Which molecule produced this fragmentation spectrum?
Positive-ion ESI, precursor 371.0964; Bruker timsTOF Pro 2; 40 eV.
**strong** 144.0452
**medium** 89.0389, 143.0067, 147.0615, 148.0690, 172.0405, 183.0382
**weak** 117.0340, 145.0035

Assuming [M+H]+, what neutral mass results? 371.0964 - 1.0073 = 370.0891 Da.
148 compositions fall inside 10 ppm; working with C20H16ClFN2O2 (+1.9 ppm; RDBE 13).
My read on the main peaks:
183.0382 C10H9ClF+, loss of C10H8N2O2
172.0405 C10H6NO2+, loss of C10H11ClFN
148.0690 C10H9F+, loss of C10H8ClN2O2
147.0615 C10H8F+, loss of C10H9ClN2O2
143.0067 C7H5ClF+, loss of C13H12N2O2
89.0389 C7H5+, loss of C13H12ClFN2O2
All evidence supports C20H16ClFN2O2 with the connectivity c1(F)ccc(C2CC(NC(=O)c3cc4ccccc4c(=O)[nH]3)C2)cc1Cl.
